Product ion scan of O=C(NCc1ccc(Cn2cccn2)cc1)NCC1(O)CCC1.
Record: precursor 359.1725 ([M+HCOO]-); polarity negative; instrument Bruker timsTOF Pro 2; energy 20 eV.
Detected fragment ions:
100.0770 14 C5H10NO-
118.0663 16 C8H8N-
126.0568 21 C6H8NO2-
245.1295 20 C14H17N2O2-
313.1661 100 C17H21N4O2-
359.1727 6
CCS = 192.6
